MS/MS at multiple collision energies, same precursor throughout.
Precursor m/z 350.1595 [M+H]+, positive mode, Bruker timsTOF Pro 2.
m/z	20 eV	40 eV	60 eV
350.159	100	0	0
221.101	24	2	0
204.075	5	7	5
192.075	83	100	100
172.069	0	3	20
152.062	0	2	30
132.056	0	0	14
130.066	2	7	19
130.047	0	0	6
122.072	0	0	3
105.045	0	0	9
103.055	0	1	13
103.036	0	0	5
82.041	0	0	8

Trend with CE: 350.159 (C17H19F3N5+) dominant early, 192.075 (C7H9F3N3+) dominant late.
1. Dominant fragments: 221.101 C8H12F3N4+, 192.075 C7H9F3N3+, 172.069 C7H8F2N3+, 152.062 C7H7FN3+, 132.056 C7H6N3+, 130.066 C9H8N+, 103.055 C8H7+
2. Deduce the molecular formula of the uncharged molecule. C17H18F3N5
3. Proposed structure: FC(F)(F)C1CCc2nnc(CNC(C)c3ccc(C#N)cc3)n2C1
